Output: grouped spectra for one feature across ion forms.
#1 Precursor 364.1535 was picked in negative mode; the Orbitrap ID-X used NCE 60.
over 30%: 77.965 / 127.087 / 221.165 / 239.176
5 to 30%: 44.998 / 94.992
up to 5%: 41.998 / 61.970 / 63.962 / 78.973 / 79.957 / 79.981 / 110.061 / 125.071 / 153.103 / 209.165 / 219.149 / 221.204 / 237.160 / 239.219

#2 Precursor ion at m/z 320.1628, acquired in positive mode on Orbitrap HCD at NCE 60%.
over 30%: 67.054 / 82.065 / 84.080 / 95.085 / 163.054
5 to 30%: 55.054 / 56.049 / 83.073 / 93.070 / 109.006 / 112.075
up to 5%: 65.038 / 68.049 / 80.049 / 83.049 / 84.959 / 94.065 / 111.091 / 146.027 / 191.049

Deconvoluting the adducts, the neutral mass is 319.1553 from 364.1535 as [M+HCOO]-; 319.1555 from 320.1628 as [M+H]+.
1. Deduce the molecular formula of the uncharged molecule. C13H25N3O4S
2. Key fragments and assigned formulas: from the [M+HCOO]- precursor, 239.176 C13H23N2O2-, 221.165 C13H21N2O-, 127.087 C6H11N2O-, 94.992 H3N2O2S-, 77.965 NO2S-
3. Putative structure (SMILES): NS(=O)(=O)N1CCC(C(=O)NC2CCC(CO)CC2)CC1
